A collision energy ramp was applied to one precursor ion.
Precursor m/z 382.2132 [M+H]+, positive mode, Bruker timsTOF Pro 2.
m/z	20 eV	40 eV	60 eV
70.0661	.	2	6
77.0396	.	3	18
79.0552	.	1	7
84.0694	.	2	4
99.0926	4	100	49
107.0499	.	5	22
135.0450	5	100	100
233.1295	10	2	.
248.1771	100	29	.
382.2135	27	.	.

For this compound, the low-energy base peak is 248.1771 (C14H22N3O+) and the high-energy base peak is 135.0450 (C8H7O2+).
{"fragments": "248.1771 C14H22N3O+, 135.0450 C8H7O2+, 107.0499 C7H7O+, 99.0926 C5H11N2+, 77.0396 C6H5+", "formula": "C22H27N3O3", "smiles": "Cc1ccc(C(=O)N2CCN(CC(=O)Nc3cccc(C)c3C)CC2)c(O)c1"}
